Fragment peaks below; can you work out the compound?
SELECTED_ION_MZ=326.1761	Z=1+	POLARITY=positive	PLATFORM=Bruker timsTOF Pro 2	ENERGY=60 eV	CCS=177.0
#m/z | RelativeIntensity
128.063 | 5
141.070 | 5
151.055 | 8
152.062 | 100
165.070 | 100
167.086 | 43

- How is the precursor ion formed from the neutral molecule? [M+H]+
- Label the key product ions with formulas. 167.086 C13H11+; 165.070 C13H9+
- Calculated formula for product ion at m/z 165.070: C13H9+
- Product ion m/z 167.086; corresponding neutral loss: C7H13NO3
- Predicted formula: C20H23NO3
- Unsaturation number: 10
- What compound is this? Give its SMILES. COC1CN(C(=O)C(c2ccccc2)c2ccccc2)CC1OC
